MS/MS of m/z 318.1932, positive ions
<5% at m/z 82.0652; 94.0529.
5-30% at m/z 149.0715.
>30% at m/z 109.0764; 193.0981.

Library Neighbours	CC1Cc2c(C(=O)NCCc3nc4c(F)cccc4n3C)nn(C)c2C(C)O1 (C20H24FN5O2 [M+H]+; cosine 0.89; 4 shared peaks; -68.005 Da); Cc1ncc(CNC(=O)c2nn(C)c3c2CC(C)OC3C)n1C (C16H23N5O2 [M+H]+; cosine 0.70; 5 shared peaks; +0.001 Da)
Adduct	[M+H]+
Candidate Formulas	C16H23N5O2 (+2.4 ppm), C13H27ClF3N3 (+4.3 ppm), C10H25F2N5O4 (-4.8 ppm), C15H27NO6 (+6.6 ppm), C13H24F5N3 (-9.8 ppm); 15 CHNOPSFCl formulas within 10 ppm
Formula	C16H23N5O2
Fragments	193.0981 C10H13N2O2+, 149.0715 C8H9N2O+, 109.0764 C6H9N2+
Smiles	CCc1nc(CNC(=O)c2nn(C)c3c2CC(C)OC3C)c[nH]1
Instrument	Bruker timsTOF Pro 2
Collision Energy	40 eV
Ccs	182.8
